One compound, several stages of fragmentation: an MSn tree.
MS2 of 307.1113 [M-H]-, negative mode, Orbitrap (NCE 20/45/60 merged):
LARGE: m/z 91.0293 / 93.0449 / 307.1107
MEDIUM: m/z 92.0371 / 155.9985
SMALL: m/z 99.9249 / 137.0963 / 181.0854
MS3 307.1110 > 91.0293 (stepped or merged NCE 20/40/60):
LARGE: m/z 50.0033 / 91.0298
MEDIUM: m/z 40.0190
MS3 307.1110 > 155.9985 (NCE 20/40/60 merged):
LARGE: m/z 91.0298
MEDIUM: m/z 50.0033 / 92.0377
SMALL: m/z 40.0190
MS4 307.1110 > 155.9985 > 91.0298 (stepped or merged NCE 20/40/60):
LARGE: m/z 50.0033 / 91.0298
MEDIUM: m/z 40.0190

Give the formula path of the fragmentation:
C15H19N2O3S- -(C10H16O3S)-> C5H3N2-
Question: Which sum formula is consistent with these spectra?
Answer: C15H20N2O3S
Question: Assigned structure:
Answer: CC1(C)C2CCC1(CS(=O)(=O)Nc1ccccn1)C(=O)C2
